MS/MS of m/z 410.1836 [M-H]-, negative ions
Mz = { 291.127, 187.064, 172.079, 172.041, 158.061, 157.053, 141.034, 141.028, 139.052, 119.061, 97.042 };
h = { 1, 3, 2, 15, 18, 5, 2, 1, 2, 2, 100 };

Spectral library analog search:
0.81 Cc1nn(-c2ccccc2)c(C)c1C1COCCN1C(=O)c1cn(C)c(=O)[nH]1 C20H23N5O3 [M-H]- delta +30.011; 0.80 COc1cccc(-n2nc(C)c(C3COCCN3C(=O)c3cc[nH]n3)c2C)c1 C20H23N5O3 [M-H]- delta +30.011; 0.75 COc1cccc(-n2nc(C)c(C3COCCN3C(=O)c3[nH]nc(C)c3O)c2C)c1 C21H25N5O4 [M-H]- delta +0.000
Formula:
C21H25N5O4
Elucidated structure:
COc1cccc(-n2nc(C)c(C3COCCN3C(=O)c3cn(C)c(=O)[nH]3)c2C)c1
MS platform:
Bruker timsTOF Pro 2
Collision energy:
60 eV
CCS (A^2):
193.6
